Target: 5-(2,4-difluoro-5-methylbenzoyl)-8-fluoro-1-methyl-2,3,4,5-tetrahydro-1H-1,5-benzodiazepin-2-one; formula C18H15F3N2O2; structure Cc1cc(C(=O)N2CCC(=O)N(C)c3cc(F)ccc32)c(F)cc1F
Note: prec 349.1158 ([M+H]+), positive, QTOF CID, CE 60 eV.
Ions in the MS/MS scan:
strong (>30%): 127.0359 [C7H5F2+] 155.0308 [C8H5F2O+]
medium (5-30%): 101.0201 107.0295 [C7H4F+]
weak (<5%): 77.0390 [C6H5+]
